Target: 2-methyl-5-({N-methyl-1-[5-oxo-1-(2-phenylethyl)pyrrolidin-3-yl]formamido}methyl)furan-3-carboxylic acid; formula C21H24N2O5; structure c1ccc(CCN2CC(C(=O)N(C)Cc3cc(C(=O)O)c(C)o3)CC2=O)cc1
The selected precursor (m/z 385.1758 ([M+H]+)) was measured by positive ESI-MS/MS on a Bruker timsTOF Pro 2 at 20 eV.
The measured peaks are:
strong (>30%): 139.040 [C7H7O3+] 225.092 247.145 [C14H19N2O2+] 367.166 [C21H23N2O4+] 385.177 [C21H25N2O5+]
medium (5-30%): 134.097 [C9H12N+] 146.097 [C10H12N+] 254.119 259.145 [C15H19N2O2+] 324.124 [C19H18NO4+] 336.125 [C20H18NO4+]
weak (<5%): 252.087 [C12H14NO5+]
Ion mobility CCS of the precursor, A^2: 208.9
